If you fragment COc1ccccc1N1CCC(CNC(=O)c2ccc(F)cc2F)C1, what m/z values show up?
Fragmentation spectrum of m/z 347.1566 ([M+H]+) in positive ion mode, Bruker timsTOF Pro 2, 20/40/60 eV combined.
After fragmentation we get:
# m/z,intensité
347.158,1.00
141.016,0.42
136.077,0.12
121.053,0.09
120.045,0.09
190.124,0.07
113.021,0.06
188.108,0.05
Collision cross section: 178.9
